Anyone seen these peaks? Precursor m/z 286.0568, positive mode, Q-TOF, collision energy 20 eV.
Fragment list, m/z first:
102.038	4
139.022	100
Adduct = [M+H]+
Formula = C12H15NO3S2
Smiles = CCc1ccc(C(=O)NC2(C(=O)O)CCSC2)s1
